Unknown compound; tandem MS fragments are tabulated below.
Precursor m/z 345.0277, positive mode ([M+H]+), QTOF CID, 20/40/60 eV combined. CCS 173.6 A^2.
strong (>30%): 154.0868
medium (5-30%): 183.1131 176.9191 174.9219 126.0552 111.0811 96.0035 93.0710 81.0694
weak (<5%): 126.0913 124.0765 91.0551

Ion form [M+H]+; neutral M computed as 345.0277 - 1.0073 = 344.0204.
The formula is C13H17BrN2O2S (+2.9 ppm, RDBE 6).
So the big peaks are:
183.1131 C9H15N2O2+, loss of C4H3BrS
174.9219 C5H4BrS+, loss of C8H14N2O2
154.0868 C8H12NO2+, loss of C5H6BrNS
111.0811 C7H11O+, loss of C6H7BrN2OS
96.0035 C5H4S+, loss of C8H14BrN2O2
Verdict: N-[(5-bromothiophen-2-yl)methyl]-2-oxa-7-azaspiro[4.4]nonane-7-carboxamide, formula C13H17BrN2O2S, SMILES O=C(NCc1ccc(Br)s1)N1CCC2(CCOC2)C1.
